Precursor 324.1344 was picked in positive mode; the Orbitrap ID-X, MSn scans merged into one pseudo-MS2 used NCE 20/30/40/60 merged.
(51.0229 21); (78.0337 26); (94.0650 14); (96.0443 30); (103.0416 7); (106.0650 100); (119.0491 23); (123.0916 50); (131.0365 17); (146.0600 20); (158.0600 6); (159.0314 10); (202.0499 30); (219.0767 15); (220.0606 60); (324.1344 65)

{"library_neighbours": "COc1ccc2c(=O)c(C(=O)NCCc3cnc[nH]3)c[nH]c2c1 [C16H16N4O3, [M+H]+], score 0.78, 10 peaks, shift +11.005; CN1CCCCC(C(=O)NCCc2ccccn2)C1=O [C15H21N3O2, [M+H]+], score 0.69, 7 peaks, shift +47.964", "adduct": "[M+H]+", "formula": "C18H17N3O3", "precursor_ion": "C18H18N3O3+", "fragments": "202.0499 C11H8NO3+; 123.0916 C7H11N2+; 106.0650 C7H8N+", "smiles": "COc1ccc2c(=O)c(C(=O)NCCc3ccccn3)c[nH]c2c1"}
